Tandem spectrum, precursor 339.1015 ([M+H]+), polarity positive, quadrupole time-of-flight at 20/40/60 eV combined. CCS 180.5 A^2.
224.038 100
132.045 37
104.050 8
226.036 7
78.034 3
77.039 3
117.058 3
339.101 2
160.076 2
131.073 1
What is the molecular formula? C15H18N2O5S. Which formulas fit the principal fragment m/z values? 224.038 C10H10NO3S+, 132.045 C8H6NO+, 104.050 C7H6N+. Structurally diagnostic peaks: 77.039 = phenyl. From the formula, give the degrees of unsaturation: 8. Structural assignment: O=C(O)C1CCCN1C(=O)c1ccc(N2CCCS2(=O)=O)cc1.
